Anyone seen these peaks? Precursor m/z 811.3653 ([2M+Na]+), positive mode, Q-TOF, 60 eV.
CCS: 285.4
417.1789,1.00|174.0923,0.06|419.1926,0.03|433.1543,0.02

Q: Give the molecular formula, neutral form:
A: C23H26N2O4
Q: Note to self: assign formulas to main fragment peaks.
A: 417.1789 C23H26N2NaO4+; 174.0923 C11H12NO+
Q: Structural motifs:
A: amide, lactam, benzene ring
Q: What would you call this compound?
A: 4-[(oxolan-2-yl)methoxy]-N-{[4-(2-oxopyrrolidin-1-yl)phenyl]methyl}benzamide
Q: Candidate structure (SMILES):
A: C1CCOC1COc1ccc(C(=O)NCc2ccc(N3CCCC3=O)cc2)cc1
